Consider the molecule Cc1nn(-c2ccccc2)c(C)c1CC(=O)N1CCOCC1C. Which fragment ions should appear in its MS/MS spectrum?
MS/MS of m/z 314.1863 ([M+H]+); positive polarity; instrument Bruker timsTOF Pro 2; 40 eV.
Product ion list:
strong (>30%): 185.1079 [C12H13N2+]
medium (5-30%): 144.0814 213.1030 [C13H13N2O+] 314.1868 [C18H24N3O2+]
weak (<5%): 102.0917 [C5H12NO+] 130.0653
Ion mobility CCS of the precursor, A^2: 181.4
